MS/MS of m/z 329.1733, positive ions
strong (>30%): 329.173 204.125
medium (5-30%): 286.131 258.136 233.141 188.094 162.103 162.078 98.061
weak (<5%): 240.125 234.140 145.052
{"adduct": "[M+H]+", "candidate_formulas": "C13H29O7P (+2.8 ppm), C16H20N6O2 (+3.8 ppm), C15H27F3O2S (-7.2 ppm), C9H25FN8S2 (+9.9 ppm); 41 CHNOPSFCl formulas within 10 ppm", "formula": "C16H20N6O2", "fragments": "286.131 C14H16N5O2+; 233.141 C12H17N4O+; 204.125 C10H14N5+; 162.103 C9H12N3+; 162.078 C7H8N5+", "groups": "amide; lactam; pyrazole; pyrimidine", "smiles": "CC(C)c1cc(NC(=O)C2CC(=O)N(C)C2)n(-c2ncccn2)n1", "instrument": "Bruker timsTOF Pro 2", "collision_energy": "20/40/60 eV combined"}
